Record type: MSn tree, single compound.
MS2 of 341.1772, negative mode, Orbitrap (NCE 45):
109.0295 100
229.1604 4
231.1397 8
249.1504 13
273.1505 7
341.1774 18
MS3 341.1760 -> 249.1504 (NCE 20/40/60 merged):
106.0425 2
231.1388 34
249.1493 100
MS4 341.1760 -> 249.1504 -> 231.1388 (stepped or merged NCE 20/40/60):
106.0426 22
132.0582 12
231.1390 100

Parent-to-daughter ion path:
C21H25O4- -(C6H4O)-> C15H21O3- -(H2O)-> C15H19O2-
{"adduct": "[M-H]-", "formula": "C21H26O4", "class": "Organooxygen compounds", "np_class": "Polyketides > Aromatic polyketides > Catechols with side chains", "smiles": "O=C(CCCCCCCCc1ccc(O)cc1)c1c(O)cccc1O", "name": "Malabaricone B", "main_family": "Myristicaceae"}
